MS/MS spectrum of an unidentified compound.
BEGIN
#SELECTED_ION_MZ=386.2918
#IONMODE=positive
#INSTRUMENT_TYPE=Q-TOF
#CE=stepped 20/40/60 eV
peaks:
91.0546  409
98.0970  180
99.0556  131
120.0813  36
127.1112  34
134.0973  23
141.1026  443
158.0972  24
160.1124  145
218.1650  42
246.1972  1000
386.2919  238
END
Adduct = [M+H]+
Diagnostic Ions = 91.0546 = benzyl/tropylium
Formula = C22H35N5O
Rdbe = 8
Smiles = CC1CC(NC(=O)N2CCN(C3CCN(Cc4ccccc4)C3)CC2)CCN1
Name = 4-(1-benzylpyrrolidin-3-yl)-N-(2-methylpiperidin-4-yl)piperazine-1-carboxamide
